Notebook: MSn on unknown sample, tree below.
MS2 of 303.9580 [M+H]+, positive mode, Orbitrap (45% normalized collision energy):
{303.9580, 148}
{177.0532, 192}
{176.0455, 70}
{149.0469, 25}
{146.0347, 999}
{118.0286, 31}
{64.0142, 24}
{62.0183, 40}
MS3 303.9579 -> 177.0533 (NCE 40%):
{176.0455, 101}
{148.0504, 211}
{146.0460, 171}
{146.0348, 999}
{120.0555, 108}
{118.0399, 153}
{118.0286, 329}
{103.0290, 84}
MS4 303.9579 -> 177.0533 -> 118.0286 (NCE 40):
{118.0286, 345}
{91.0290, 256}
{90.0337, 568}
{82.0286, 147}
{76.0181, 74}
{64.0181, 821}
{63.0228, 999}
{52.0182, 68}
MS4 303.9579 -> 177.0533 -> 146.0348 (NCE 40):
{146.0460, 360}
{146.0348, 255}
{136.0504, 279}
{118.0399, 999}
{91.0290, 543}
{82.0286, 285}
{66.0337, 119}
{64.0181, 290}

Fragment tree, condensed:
C8H7IN3O2+ -(I)-> C8H7N3O2+ -(CH3O)-> C7H4N3O+
{"formula": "C8H6IN3O2", "smiles": "COC(=O)c1cnc2n[nH]c(I)c2c1", "name": "METHYL 3-IODO-1H-PYRAZOLO[3,4-B]PYRIDINE-5-CARBOXYLATE"}
